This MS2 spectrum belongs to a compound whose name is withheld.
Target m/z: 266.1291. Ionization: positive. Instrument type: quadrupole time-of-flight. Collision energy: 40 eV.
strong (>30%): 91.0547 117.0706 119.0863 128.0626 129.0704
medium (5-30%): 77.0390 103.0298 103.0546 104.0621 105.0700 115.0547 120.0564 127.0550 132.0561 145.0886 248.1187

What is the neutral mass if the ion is [M+H]+? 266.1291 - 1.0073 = 265.1218 Da.
Of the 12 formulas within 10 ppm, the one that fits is C16H15N3O (+1.2 ppm, RDBE 11).
Taking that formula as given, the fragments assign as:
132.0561 C7H6N3+, loss of C9H10O
129.0704 C10H9+, loss of C6H7N3O
128.0626 C10H8+, loss of C6H8N3O
127.0550 C10H7+, loss of C6H9N3O
120.0564 C6H6N3+, loss of C10H10O
119.0863 C9H11+, loss of C7H5N3O
117.0706 C9H9+, loss of C7H7N3O
115.0547 C9H7+, loss of C7H9N3O
91.0547 C7H7+, loss of C9H9N3O; benzyl/tropylium
Substructures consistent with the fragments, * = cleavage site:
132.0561 *CN(*)c1cccc(C#N)n1
120.0564 *N(*)c1cccc(C#N)n1
91.0547 *Cc1ccccc1*
The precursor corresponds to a C16H15N3O species with structure N#Cc1cccc(N2CCc3ccccc3C2CO)n1.
